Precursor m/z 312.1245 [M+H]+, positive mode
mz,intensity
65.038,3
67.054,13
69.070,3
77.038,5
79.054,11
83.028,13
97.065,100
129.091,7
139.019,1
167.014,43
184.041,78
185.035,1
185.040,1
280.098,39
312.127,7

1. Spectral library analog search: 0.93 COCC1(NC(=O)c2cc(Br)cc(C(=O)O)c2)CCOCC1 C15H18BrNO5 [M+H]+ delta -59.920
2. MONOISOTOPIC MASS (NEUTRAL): 311.1169
3. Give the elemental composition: C15H18FNO5
4. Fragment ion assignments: 280.098 C14H15FNO4+; 184.041 C8H7FNO3+; 167.014 C8H4FO3+; 97.065 C6H9O+; 67.054 C5H7+
5. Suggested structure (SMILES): COCC1(NC(=O)c2ccc(C(=O)O)cc2F)CCOCC1
6. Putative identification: 3-fluoro-4-{[4-(methoxymethyl)oxan-4-yl]carbamoyl}benzoic acid
7. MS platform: Bruker timsTOF Pro 2
8. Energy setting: 20/40/60 eV combined
9. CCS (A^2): 167.8
